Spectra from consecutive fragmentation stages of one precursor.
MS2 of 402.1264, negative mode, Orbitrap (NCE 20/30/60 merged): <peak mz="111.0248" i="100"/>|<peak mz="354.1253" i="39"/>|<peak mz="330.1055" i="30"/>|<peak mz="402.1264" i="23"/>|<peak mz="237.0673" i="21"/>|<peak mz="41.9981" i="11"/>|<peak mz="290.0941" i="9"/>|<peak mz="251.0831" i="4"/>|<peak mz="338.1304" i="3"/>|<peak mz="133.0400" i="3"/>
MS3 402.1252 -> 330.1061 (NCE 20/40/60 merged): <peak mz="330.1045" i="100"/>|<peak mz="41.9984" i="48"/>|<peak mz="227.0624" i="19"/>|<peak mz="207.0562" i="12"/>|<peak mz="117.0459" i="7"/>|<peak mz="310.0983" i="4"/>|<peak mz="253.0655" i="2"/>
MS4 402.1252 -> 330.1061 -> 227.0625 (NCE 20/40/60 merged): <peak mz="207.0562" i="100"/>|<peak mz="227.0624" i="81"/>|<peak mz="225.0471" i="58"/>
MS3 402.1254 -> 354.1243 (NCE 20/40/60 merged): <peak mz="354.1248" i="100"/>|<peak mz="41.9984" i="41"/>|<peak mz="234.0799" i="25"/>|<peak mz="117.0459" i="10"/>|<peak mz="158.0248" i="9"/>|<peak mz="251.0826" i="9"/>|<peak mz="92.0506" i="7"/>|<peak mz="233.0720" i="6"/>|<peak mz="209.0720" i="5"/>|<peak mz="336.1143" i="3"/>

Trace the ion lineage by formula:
C23H17FN3O3- -(CHFO)-> C22H16N3O2-
1. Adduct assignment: [M-H]-
2. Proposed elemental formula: C23H18FN3O3
3. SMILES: CC(Oc1ccccc1F)C(=O)Nc1ccc(-c2nc(-c3ccccc3)no2)cc1
